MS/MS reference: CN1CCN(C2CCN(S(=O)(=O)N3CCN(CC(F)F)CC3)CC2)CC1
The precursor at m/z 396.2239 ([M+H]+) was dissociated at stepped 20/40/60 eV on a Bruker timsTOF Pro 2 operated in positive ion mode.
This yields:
Peak m/z: 98.0841; 99.0919; 101.1077; 106.0466; 120.0623; 147.0732; 149.0889; 163.0540; 182.1655; 213.0506; 246.1274; 396.2248
rel_int: 0.162; 0.117; 0.060; 0.080; 0.051; 0.191; 0.458; 0.117; 0.070; 0.316; 0.407; 1.000
label: C5H10N2+; C5H11N2+; C5H13N2+; C4H6F2N+; C5H8F2N+; C6H9F2N2+; C6H11F2N2+; -; C10H20N3+; C6H11F2N2O2S+; C10H20N3O2S+; C16H32F2N5O2S+
